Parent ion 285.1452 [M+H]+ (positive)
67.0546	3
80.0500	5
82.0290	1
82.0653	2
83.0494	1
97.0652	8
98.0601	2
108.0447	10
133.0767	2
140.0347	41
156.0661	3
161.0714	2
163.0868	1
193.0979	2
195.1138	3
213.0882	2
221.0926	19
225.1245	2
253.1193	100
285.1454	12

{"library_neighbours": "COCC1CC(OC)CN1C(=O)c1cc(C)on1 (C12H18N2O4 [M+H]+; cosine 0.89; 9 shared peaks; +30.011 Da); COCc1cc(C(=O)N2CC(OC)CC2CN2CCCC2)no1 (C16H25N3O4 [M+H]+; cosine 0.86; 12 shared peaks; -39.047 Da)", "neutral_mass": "284.1372", "formula": "C13H20N2O5", "neutral_losses": "CH4O (methanol) to 253.1193", "smiles": "COCc1cc(C(=O)N2CC(OC)CC2COC)no1", "instrument": "Bruker timsTOF Pro 2", "collision_energy": "20/40/60 eV combined", "ccs": "163.5"}
